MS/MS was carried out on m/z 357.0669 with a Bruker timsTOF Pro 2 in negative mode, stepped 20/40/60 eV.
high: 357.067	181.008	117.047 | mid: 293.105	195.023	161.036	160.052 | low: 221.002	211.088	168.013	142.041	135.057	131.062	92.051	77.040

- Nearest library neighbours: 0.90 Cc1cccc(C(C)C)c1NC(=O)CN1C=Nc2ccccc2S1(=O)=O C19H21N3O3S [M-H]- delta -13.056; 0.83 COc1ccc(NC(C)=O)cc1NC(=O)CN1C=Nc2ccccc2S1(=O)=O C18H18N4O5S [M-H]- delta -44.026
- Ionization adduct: [M-H]-
- Neutral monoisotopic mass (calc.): 358.0736
- What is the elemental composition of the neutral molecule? C16H14N4O4S
- Structure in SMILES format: N1(CC(=O)Nc2ccc(C(N)=O)cc2)C=Nc2ccccc2S1(=O)=O
